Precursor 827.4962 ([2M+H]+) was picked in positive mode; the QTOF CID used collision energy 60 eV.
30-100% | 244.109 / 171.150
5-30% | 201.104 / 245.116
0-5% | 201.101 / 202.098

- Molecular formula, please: C22H31N5O3
- Looking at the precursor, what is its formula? C44H63N10O6+
- Which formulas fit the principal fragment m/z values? 244.109 C13H14N3O2+; 201.101 C12H13N2O+; 171.150 C9H19N2O+
- Rings/DBs: 10
- Output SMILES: COc1cccc(C(NC(=O)N2CCN(CC3CCCO3)CC2)c2nccn2C)c1
